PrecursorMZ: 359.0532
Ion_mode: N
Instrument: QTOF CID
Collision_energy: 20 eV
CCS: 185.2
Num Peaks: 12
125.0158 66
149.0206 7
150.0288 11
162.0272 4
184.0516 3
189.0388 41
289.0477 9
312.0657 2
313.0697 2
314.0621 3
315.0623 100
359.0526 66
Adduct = [M-H]-
Formula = C14H12ClF3N4O2
Rdbe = 9
Smiles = O=C(O)c1cccc(Cl)c1CN1CCn2c(nnc2C(F)(F)F)C1
